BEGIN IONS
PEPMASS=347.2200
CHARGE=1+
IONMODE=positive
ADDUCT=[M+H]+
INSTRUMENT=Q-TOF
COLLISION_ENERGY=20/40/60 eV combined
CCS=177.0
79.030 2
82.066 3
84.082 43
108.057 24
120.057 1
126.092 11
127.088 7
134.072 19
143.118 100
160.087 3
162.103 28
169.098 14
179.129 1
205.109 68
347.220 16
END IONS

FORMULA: C17H26N6O2
SMILES: CC(=O)NC1CCCN(C(=O)NC2CCN(c3ncccn3)CC2)C1
